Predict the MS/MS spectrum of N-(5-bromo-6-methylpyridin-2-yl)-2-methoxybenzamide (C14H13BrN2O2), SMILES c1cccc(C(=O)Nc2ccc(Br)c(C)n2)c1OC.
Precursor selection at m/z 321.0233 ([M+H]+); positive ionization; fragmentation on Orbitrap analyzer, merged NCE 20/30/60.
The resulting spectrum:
77.038 : 0.04 [C6H5+]; 79.054 : 0.05 [C6H7+]; 95.049 : 0.13 [C6H7O+]; 105.044 : 0.06 [C6H5N2+];
107.049 : 0.02 [C7H7O+]; 135.044 : 1.00 [C8H7O2+]; 142.949 : 0.03; 169.960 : 0.04 [C6H5BrN+];
187.971 : 0.05; 303.013 : 0.27 [C14H12BrN2O+]; 321.023 : 0.67 [C14H14BrN2O2+]
